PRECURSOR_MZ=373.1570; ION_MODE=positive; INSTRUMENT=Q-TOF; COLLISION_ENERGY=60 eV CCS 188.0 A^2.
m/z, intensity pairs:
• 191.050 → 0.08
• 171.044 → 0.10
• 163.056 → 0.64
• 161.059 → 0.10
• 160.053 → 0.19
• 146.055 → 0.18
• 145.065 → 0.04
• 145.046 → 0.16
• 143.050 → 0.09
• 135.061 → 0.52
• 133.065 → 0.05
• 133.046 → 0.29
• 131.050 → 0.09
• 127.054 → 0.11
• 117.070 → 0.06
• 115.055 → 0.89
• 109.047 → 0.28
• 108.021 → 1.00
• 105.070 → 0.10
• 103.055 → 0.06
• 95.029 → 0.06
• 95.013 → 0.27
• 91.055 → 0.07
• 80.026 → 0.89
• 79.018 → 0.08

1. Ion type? [M+H]+
2. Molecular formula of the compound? C20H21FN2O4
3. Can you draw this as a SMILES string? CN(C)C(CNC(=O)c1ccc(COc2ccc(F)cc2)o1)c1ccco1
